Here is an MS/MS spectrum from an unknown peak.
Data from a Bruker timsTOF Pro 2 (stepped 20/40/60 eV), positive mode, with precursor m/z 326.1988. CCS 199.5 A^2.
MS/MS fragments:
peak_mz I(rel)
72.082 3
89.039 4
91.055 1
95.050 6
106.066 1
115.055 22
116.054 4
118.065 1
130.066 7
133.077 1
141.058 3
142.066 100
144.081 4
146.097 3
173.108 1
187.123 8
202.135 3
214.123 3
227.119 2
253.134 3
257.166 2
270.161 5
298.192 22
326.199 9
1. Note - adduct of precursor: [M+H]+
2. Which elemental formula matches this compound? C18H23N5O
3. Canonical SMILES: CN(C)Cc1cn(-c2ccc(CNC(=O)C=C3CCC3)cc2)nn1
